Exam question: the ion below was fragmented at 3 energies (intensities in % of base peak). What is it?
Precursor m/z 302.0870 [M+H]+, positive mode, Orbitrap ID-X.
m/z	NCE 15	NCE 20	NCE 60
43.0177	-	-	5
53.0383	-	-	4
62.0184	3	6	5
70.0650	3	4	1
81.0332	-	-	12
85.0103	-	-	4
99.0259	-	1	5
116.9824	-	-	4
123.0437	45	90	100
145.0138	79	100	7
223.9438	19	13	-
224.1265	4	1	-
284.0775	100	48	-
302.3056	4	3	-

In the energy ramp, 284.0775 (C13H18NO2S2+) starts as the base peak and 123.0437 (C7H7O2+) ends as it.
formula: C13H19NO3S2
smiles: Cc1cc(C(=O)NCC2(O)CSCCSC2)c(C)o1
